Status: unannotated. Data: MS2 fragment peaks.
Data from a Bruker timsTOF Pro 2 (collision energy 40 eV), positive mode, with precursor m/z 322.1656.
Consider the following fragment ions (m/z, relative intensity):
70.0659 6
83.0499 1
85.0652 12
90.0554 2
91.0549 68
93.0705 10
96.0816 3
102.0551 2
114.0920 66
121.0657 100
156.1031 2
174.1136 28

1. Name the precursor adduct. [M+H]+
2. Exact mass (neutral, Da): 321.1576
3. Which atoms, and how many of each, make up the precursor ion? C17H24NO5+
4. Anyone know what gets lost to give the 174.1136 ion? C9H8O2
5. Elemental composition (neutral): C17H23NO5
6. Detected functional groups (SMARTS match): carboxylic acid; amide; methoxy; benzene ring
7. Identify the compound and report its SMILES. COc1ccccc1CC(=O)N(CCC(=O)O)CC1CCCO1
